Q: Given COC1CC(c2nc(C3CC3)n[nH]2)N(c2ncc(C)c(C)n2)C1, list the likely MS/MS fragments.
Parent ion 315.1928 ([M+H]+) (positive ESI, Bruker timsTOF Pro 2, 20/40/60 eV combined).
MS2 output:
abundant (over 30%): 148.0879, 174.1035, 315.1945 | less abundant (5 to 30%): 160.0879, 180.1141, 206.1296, 283.1673 | low abundance (up to 5%): 124.0877
Collision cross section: 175.8
